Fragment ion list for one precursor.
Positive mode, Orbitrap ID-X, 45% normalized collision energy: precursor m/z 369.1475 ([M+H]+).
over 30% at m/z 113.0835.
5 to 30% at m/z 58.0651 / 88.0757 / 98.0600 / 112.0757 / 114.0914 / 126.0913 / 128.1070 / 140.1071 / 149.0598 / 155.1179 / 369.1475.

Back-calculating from [M+H]+, 369.1475 - 1.0073 yields a neutral mass of 368.1402 Da.
Of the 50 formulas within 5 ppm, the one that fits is C17H24N2O5S (-1.0 ppm, RDBE 7).
Can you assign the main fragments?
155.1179 C8H15N2O+, loss of C9H10O4S
128.1070 C7H14NO+, loss of C10H11NO4S
126.0913 C7H12NO+, loss of C10H13NO4S
114.0914 C6H12NO+, loss of C11H13NO4S
113.0835 C6H11NO+, loss of C11H14NO4S
112.0757 C6H10NO+, loss of C11H15NO4S
98.0600 C5H8NO+, loss of C12H17NO4S
88.0757 C4H10NO+, loss of C13H15NO4S
58.0651 C3H8N+, loss of C14H17NO5S
Fragment-to-structure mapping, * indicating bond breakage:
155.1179 *N1CCC2OCCN(C)C2C1
98.0600 *C1OCCN(C)C1*
58.0651 *CCN(*)C
This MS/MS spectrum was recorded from Cc1cc(S(=O)(=O)N2CCC3OCCN(C)C3C2)cc(C(=O)O)c1C, which has the formula C17H24N2O5S.
